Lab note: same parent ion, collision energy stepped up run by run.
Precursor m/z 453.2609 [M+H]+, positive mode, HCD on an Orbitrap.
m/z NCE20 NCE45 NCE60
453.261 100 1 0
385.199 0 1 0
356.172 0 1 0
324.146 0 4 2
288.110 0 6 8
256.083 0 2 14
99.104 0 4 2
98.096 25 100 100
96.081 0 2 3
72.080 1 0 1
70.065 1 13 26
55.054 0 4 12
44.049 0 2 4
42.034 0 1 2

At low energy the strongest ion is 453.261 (C24H33N6O3+), but at high energy 98.096 (C6H12N+) outgrows it.
- What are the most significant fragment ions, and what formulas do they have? 256.083 C12H10N5O2+, 98.096 C6H12N+, 70.065 C4H8N+, 55.054 C4H7+
- What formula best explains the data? C24H32N6O3
- Proposed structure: COc1cc(OC2CCN(C)CC2)ccc1Nc1ncc2c(n1)n(C1CCCC1)c(=O)n2C
